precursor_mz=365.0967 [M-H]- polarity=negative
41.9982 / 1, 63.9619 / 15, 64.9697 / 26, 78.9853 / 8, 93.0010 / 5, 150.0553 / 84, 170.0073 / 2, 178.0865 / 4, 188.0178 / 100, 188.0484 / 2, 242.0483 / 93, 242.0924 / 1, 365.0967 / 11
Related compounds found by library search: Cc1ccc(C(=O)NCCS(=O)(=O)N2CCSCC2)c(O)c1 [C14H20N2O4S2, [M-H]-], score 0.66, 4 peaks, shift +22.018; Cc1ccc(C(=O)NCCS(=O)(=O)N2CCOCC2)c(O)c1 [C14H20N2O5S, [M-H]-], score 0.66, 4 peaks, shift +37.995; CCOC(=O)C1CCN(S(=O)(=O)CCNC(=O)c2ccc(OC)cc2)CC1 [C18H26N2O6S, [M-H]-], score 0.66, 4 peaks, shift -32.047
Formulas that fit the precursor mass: C19H20ClFO4 (+1.5 ppm), C17H19FN2O4S (-2.7 ppm), C11H24ClFN2O6S (+3.3 ppm), C17H16F2N2O5 (+3.4 ppm), C22H19ClO3 (+4.7 ppm); 65 CHNOPSFCl formulas within 5 ppm
Empirical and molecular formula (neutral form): C17H19FN2O4S
Which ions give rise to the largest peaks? 242.0483 C10H12NO4S-; 178.0865 C10H12NO2-; 150.0553 C8H8NO2-; 93.0010 C2H5O2S-; 78.9853 CH3O2S-; 64.9697 HO2S-; 63.9619 O2S-
Any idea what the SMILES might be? c1cc(OC)cc(C(=O)NCCS(=O)(=O)NCc2ccc(F)cc2)c1
Instrument: Orbitrap ID-X
Energy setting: NCE 30
